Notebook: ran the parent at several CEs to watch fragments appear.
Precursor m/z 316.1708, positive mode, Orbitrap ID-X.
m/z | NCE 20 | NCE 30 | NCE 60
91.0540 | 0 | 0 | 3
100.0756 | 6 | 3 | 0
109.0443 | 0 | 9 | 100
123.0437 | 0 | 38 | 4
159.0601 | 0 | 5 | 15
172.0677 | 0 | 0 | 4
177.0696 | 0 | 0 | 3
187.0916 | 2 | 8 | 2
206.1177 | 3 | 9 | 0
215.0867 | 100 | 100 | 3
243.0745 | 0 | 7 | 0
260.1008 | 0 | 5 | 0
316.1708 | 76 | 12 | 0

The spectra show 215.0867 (C14H12FO+) as the strongest signal at low energy, with 109.0443 (C7H6F+) taking its place at high energy.
Question: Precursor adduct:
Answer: [M+H]+
Question: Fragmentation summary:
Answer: 215.0867 C14H12FO+; 109.0443 C7H6F+
Question: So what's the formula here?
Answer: C19H22FNO2
Question: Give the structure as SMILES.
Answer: Fc1ccccc1COc1cccc(CNCC2CCCO2)c1
